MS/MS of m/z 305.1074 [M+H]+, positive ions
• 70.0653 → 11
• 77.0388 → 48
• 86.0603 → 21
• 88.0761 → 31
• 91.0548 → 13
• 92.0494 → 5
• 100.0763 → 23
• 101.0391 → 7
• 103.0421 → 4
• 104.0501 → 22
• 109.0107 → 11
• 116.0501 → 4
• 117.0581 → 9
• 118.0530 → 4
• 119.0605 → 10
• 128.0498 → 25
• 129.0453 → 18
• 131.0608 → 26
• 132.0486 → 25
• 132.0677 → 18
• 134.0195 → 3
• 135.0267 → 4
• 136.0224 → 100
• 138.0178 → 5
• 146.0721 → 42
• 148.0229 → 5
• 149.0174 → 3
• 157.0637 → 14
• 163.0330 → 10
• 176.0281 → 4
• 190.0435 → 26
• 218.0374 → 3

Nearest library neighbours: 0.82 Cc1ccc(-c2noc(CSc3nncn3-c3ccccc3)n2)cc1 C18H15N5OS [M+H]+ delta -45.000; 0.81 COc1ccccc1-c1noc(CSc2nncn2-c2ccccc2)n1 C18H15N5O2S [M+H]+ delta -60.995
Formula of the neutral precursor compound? C14H16N4O2S
Any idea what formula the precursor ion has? C14H17N4O2S+
Annotate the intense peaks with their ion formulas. 190.0435 C9H8N3S+; 146.0721 C8H8N3+; 132.0486 C5H10NOS+; 88.0761 C4H10NO+; 77.0388 C6H5+
Loss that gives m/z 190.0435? C5H9NO2
Can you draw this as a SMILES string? O=C(CSc1ncn(-c2ccccc2)n1)N1CCOCC1
MS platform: Bruker timsTOF Pro 2
Which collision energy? 60 eV
Collision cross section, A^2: 169.7
